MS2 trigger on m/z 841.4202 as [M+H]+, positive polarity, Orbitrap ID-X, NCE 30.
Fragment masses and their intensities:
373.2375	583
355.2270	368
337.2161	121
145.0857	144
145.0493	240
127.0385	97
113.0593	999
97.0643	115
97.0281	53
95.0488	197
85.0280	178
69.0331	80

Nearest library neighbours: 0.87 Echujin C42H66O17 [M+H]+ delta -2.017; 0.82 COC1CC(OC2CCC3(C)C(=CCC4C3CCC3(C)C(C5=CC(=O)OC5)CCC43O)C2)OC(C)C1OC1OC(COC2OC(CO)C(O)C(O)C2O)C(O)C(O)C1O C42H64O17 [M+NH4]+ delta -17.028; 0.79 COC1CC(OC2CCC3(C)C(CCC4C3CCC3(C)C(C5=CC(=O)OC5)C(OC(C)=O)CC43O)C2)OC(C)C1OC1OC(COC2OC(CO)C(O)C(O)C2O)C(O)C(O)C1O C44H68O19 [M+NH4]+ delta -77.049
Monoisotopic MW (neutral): 840.4144
What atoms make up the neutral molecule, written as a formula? C42H64O17
What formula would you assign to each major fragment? 373.2375 C23H33O4+, 355.2270 C23H31O3+, 337.2161 C23H29O2+, 145.0857 C7H13O3+, 145.0493 C6H9O4+, 113.0593 C6H9O2+, 95.0488 C6H7O+, 85.0280 C4H5O2+
Detected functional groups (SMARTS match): lactone; ketone; alcohol; methoxy; glycoside
Canonical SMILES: COC1CC(OC2CCC3(C)C(CCC45CCC(C6=CC(=O)OC6)C(C)(CCC43)C5=O)C2)OC(C)C1OC1OC(COC2OC(CO)C(O)C(O)C2O)C(O)C(O)C1O
Natural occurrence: Nerium oleander
